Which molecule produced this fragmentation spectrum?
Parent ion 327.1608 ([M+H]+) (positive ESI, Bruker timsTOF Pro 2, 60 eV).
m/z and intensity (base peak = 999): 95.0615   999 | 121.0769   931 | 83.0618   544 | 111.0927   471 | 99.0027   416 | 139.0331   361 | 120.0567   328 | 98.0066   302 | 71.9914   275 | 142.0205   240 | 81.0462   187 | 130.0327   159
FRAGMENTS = 139.0331 C6H7N2S+; 111.0927 C6H11N2+
FORMULA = C13H22N6O2S
SMILES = CC(C)c1cnc(S(=O)(=O)C(C)c2nnnn2C)n1C(C)C
